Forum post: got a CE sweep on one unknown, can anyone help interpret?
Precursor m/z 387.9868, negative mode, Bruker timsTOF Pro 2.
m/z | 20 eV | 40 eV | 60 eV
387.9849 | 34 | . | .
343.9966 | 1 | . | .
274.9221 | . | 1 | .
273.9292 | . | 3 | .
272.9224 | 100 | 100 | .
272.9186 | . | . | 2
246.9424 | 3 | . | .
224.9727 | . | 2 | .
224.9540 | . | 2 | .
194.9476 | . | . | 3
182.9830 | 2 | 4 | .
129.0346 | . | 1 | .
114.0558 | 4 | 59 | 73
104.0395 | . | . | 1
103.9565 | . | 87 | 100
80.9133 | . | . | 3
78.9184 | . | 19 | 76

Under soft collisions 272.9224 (C9H6BrO3S-) leads; under hard collisions 103.9565 (C2O3S-) leads.
Precursor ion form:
[M-H]-
Molecular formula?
C14H16BrNO5S
Connectivity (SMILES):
O=C(O)C1CCN(C(=O)CS(=O)(=O)Cc2ccc(Br)cc2)C1
Which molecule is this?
1-{2-[(4-bromophenyl)methanesulfonyl]acetyl}pyrrolidine-3-carboxylic acid
